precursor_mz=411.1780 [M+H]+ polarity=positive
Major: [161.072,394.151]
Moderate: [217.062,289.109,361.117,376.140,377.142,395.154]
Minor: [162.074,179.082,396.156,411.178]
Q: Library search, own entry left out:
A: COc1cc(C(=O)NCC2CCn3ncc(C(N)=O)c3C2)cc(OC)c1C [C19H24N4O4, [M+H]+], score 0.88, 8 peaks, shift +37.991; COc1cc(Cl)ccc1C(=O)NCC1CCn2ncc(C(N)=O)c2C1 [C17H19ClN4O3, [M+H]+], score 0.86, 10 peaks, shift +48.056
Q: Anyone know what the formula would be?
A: C20H22N6O4
Q: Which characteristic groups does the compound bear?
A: amide, imide, urea, benzene ring, pyrazole
Q: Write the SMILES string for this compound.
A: N(CC1CCn2ncc(C(N)=O)c2C1)C(=O)c1cccc(C2(C)NC(=O)NC2=O)c1
Q: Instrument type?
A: Bruker timsTOF Pro 2
Q: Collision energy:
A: stepped 20/40/60 eV
Q: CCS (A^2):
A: 190.4
